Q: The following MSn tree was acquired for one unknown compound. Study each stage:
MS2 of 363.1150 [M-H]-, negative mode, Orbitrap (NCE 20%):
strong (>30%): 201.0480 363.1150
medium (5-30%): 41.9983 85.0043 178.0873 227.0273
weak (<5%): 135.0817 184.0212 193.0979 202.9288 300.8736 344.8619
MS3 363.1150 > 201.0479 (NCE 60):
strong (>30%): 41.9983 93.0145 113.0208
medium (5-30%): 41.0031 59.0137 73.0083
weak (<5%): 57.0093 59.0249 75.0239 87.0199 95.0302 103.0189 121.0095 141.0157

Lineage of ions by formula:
C18H17F2N2O4- -(C10H10O2)-> C8H7F2N2O2-
FORMULA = C18H18F2N2O4
CLASS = Benzene and substituted derivatives / Phenylacetamides
SMILES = OC(C(=O)NNC(=O)c1ccc(O)c(C)c1CC)c1cc(F)cc(F)c1
